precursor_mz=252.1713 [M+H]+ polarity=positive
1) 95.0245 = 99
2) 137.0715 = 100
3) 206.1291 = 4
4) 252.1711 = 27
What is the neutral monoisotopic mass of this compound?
251.1634
Identify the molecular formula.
C13H21N3O2
Compound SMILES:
CCOC1(C)CN(C(=O)c2ccn(C(C)C)n2)C1
MS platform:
Bruker timsTOF Pro 2
Which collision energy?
20/40/60 eV combined
Collision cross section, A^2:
161.4
